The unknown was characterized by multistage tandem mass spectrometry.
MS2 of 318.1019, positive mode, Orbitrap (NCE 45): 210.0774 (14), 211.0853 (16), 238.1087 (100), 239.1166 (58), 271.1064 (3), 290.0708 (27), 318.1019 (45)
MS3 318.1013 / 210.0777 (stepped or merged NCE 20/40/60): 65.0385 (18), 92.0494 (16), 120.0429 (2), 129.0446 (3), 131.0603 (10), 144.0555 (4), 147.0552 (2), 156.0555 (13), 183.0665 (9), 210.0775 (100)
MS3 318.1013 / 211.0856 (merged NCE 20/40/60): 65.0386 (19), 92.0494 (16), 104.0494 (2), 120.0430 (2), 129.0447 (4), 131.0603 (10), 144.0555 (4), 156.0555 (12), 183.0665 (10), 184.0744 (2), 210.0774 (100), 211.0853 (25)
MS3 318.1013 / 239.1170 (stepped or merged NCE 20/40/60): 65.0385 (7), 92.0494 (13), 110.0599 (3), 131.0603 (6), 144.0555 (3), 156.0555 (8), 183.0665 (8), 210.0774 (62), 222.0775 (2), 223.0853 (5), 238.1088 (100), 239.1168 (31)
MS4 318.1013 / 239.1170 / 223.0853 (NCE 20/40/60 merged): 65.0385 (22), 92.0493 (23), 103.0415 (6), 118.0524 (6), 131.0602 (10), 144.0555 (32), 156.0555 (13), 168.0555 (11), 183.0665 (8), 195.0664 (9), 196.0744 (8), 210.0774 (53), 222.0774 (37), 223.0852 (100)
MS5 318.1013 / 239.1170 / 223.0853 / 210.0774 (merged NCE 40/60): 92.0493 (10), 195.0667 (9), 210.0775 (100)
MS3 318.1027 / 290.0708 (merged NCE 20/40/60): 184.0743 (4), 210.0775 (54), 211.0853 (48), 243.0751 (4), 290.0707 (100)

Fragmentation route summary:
C14H16N5O2S+, minus C3H8O2S gives C11H8N5+
C14H16N5O2S+, minus CH3O2S gives C13H13N5+, minus CH4 gives C12H9N5+, minus CH gives C11H8N5+
C14H16N5O2S+, minus C2H4 gives C12H12N5O2S+
1. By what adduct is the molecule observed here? [M+H]+
2. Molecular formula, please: C14H15N5O2S
3. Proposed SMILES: c1(S(C)(=O)=O)ccc(Nc2ncnc3c2ncn3CC)cc1
4. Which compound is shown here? 9-ethyl-N-(4-methanesulfonylphenyl)-9H-purin-6-amine
